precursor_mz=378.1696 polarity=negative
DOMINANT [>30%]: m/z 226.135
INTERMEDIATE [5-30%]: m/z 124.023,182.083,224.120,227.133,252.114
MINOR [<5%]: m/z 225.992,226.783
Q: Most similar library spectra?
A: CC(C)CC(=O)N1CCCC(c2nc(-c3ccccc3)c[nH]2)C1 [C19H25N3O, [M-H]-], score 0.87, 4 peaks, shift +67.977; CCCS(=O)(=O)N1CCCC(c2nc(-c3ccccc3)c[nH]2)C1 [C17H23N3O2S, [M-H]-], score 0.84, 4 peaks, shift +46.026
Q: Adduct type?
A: [M-H]-
Q: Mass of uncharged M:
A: 379.1757
Q: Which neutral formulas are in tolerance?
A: C19H21N7O2 (+3.2 ppm), C11H25N9O4S (+4.9 ppm), C16H22F5N5 (-7.0 ppm), C12H26N7O5P (+9.4 ppm); 72 CHNOPSFCl formulas within 10 ppm
Q: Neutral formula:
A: C19H21N7O2
Q: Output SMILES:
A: NC(=O)Cn1cc(C(=O)N2CCCCC2c2nc(-c3ccccc3)c[nH]2)nn1
Q: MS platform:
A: Bruker timsTOF Pro 2
Q: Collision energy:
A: 40 eV
Q: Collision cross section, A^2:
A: 286.4
